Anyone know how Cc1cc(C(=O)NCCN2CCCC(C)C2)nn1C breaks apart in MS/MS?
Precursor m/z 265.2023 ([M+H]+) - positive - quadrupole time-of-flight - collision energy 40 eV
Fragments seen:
122.0717	100
123.0557	57
126.1282	7
166.0980	69
CCS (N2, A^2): 165.7
